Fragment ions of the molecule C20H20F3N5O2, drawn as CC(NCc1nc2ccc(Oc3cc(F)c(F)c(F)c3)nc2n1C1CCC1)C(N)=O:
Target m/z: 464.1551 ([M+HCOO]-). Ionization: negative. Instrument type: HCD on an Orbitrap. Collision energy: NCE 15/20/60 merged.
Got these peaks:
(44.9978 100) (72.0453 4) (144.0564 37) (218.0016 30) (390.0282 14) (398.0117 6) (418.0232 23) (418.1493 14) (436.0341 20)
